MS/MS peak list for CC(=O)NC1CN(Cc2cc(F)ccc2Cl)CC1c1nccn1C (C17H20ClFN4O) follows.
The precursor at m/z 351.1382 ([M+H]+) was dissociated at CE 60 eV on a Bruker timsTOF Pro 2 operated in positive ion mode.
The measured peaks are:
pico m/z 148.088, int. 8 / pico m/z 143.006, int. 100 [C7H5ClF+] / pico m/z 135.092, int. 4 / pico m/z 133.077, int. 4 / pico m/z 124.087, int. 10 [C6H10N3+] / pico m/z 123.093, int. 3 / pico m/z 121.077, int. 95 / pico m/z 120.069, int. 9 [C7H8N2+] / pico m/z 119.061, int. 7 / pico m/z 109.077, int. 9 / pico m/z 108.037, int. 3 [C7H5F+] / pico m/z 107.030, int. 6 [C7H4F+] / pico m/z 106.053, int. 11 [C6H6N2+] / pico m/z 95.061, int. 6 / pico m/z 94.066, int. 2 [C6H8N+] / pico m/z 83.061, int. 4 [C4H7N2+] / pico m/z 81.045, int. 4 [C4H5N2+] / pico m/z 80.050, int. 3
